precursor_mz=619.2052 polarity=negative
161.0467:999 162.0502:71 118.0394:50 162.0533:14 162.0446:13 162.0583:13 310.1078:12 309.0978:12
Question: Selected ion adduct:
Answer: [2M-H]-
Question: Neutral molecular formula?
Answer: C16H14N4O3
Question: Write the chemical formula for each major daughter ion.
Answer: 161.0467 C7H5N4O-; 118.0394 C6H4N3-
Question: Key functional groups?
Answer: carboxylic acid; amide; benzene ring
Question: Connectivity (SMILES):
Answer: O=C(NCC(C(=O)O)c1ccccc1)c1ccc2[nH]nnc2c1
Question: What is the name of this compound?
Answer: 3-[(1H-1,2,3-benzotriazol-5-yl)formamido]-2-phenylpropanoic acid
Question: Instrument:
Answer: Bruker timsTOF Pro 2
Question: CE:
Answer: 40 eV
Question: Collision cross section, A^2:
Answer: 238.7
